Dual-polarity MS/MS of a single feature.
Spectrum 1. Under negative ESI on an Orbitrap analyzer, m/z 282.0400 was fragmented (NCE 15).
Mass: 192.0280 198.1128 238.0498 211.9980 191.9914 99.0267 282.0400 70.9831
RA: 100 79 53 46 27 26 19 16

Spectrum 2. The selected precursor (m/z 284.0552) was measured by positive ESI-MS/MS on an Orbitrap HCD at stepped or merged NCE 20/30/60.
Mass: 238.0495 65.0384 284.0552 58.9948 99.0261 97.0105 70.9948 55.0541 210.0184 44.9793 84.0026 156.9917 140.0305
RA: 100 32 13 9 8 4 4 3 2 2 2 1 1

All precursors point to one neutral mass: 283.0473 from 282.0400 as [M-H]-; 283.0479 from 284.0552 as [M+H]+.
- Give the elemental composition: C13H11F2NO2S
- Main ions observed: from the [M+H]+ precursor, 238.0495 C12H10F2NS+; 55.0541 C4H7+
- Compound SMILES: CC(C)(C(=O)O)c1csc(-c2cc(F)ccc2F)n1
